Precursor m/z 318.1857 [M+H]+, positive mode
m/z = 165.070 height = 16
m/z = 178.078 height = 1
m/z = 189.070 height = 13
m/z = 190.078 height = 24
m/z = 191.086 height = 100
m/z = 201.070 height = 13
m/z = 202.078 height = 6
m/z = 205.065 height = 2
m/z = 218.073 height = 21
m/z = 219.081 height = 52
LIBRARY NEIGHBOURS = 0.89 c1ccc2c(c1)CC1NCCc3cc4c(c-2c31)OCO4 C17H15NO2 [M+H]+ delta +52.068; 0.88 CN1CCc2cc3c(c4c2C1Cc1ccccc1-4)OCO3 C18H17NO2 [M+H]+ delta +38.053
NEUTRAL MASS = 317.1780
CANDIDATE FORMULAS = C22H23NO (+1.4 ppm), C10H26F2N5O2P (-2.5 ppm), C12H21F2N7O (+2.7 ppm), C11H26ClF2N5O (-3.1 ppm); 10 CHNOPSFCl formulas within 5 ppm
FORMULA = C22H23NO
CLASS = Indanones
NAME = (E/Z)-BCI
SMILES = O=C1C(=Cc2ccccc2)C(NC2CCCCC2)c2ccccc21
INSTRUMENT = Orbitrap ID-X
COLLISION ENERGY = NCE 60
